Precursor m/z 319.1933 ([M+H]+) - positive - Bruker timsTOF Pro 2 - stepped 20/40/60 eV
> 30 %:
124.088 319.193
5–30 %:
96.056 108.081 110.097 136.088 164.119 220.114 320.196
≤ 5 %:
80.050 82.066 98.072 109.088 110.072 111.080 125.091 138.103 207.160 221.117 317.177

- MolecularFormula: C17H23FN4O
- Key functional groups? tertiary amine, benzene ring, piperidine, aryl fluoride
- Molecular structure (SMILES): CCn1cnnc1C1CCN(CCOc2ccc(F)cc2)CC1
